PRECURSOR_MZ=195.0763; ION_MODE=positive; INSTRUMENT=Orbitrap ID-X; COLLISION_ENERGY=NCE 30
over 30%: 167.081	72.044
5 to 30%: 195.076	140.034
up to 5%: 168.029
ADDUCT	[M+H]+
FORMULA	C9H10N2O3
SMILES	CN(C)C(=O)c1ccc(C(=O)O)nc1
